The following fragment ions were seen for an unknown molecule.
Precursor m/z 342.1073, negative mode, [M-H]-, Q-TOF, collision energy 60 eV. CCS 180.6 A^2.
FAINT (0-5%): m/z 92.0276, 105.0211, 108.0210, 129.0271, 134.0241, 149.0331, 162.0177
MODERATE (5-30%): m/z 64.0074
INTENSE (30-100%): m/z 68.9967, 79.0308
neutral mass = 343.1144
precursor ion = C15H15F3N3O3-
fragments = 68.9967 CF3-
formula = C15H16F3N3O3
rdbe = 8
groups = amide; methoxy; benzene ring; pyrazole; trifluoromethyl
smiles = COc1ccc(CNC(=O)c2cc(C(F)(F)F)nn2C)c(OC)c1
